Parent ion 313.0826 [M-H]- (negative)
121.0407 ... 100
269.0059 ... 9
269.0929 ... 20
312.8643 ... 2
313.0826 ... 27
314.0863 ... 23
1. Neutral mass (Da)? 314.0903
2. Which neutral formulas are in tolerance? C16H14N2O5 (-1.3 ppm), C8H16ClFN6O4 (-2.2 ppm), C13H15FN2O6 (-4.9 ppm), C19H13F3O (-6.3 ppm), C18H16FO2P (+8.5 ppm); 63 CHNOPSFCl formulas within 10 ppm
3. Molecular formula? C16H14N2O5
4. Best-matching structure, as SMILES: O=C(NCc1ccc2c(c1)OCCO2)c1ccc(C(=O)O)nc1
5. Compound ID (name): 5-{[(2,3-dihydro-1,4-benzodioxin-6-yl)methyl]carbamoyl}pyridine-2-carboxylic acid
6. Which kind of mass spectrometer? Bruker timsTOF Pro 2
7. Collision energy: stepped 20/40/60 eV
8. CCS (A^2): 200.3
